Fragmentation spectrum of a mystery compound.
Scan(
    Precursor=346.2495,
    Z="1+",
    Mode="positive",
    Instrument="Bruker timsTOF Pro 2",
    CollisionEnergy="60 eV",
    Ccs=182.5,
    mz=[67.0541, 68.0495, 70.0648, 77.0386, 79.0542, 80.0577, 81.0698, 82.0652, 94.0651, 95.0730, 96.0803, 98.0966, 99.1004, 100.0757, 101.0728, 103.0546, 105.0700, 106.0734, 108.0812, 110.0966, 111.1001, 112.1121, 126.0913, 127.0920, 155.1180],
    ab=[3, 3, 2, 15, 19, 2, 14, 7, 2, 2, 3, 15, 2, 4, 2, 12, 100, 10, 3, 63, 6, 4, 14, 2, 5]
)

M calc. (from [M+H]+): 346.2495 - 1.0073 = 345.2422 Da
Considering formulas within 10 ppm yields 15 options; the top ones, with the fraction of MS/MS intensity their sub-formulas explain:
C20H31N3O2 +1.7 ppm, 95%
C13H28FN9O +6.2 ppm, 88%
C16H27N9 +9.5 ppm, 84%
C25H31N -9.9 ppm, 84%
Fragment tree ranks C20H31N3O2 first (+1.7 ppm, RDBE 7).
So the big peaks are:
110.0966 C7H12N+, loss of C13H20N2O2
105.0700 C8H9+, loss of C12H23N3O2
98.0966 C6H12N+, loss of C14H20N2O2
79.0542 C6H7+, loss of C14H25N3O2
77.0386 C6H5+, loss of C14H27N3O2; phenyl
Substructure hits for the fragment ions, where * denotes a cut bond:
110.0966 *CC1CCCCN1C*
105.0700 *C(C)c1ccccc1
79.0542 *c1ccccc1
77.0386 *c1ccccc1
Pretty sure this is CC(NC(=O)CN1CCCCC1CN1CCOCC1)c1ccccc1 - formula checks out as C20H31N3O2.
